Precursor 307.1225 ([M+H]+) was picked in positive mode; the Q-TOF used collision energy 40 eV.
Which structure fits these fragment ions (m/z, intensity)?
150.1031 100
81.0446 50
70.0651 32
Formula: C14H18N4O2S
Fragments: 150.1031 C8H12N3+; 81.0446 C4H5N2+; 70.0651 C4H8N+
Diagnostic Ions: 70.0651 = pyrrolinium (proline/pyrrolidine immonium)
Smiles: CCOC(=O)c1csc(C2CCCN2Cc2cc[nH]n2)n1
